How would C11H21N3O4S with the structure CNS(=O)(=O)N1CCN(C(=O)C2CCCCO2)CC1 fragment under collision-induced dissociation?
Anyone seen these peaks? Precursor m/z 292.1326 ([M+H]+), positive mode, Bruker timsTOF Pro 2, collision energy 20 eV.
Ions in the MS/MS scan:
dominant, above 30% of base peak | 85.066 199.145 292.134
intermediate, 5-30% | 87.093 180.081 264.138
